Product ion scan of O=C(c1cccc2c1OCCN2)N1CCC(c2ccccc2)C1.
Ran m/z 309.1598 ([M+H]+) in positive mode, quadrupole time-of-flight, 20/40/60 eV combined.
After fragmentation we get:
| m/z | rel. int. |
|---|---|
| 77.039 | 37 |
| 79.055 | 48 |
| 91.055 | 106 |
| 105.034 | 31 |
| 106.030 | 32 |
| 106.066 | 92 |
| 116.062 | 28 |
| 131.086 | 144 |
| 133.053 | 34 |
| 134.061 | 78 |
| 162.056 | 659 |
| 309.162 | 999 |
